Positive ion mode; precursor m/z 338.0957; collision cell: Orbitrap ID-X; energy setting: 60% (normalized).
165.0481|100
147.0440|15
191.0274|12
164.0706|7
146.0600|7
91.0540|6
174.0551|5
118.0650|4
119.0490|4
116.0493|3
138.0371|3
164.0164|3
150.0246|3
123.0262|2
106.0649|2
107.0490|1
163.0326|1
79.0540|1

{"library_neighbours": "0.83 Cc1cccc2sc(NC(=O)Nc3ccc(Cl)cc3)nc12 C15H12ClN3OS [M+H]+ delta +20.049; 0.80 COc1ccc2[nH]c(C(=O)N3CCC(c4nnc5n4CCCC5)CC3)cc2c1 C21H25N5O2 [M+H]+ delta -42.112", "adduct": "[M+H]+", "formula": "C18H15N3O2S", "name": "2-(5-methyl-1,2-benzisoxazol-3-yl)-N-(6-methyl-1,3-benzothiazol-2-yl)acetamide", "smiles": "Cc1ccc2onc(CC(=O)Nc3nc4ccc(C)cc4s3)c2c1"}
